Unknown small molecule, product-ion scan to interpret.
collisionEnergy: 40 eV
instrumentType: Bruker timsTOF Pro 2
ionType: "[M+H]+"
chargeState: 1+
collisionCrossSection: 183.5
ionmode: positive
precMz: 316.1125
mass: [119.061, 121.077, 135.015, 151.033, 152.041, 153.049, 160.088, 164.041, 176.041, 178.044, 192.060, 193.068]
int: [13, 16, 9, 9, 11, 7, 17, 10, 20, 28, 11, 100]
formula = C16H17N3O2S
smiles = c1cc(OC)ccc1OCc1nc(-c2cn(C)nc2C)cs1
name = 4-(1,3-dimethyl-1H-pyrazol-4-yl)-2-[(4-methoxyphenoxy)methyl]-1,3-thiazole
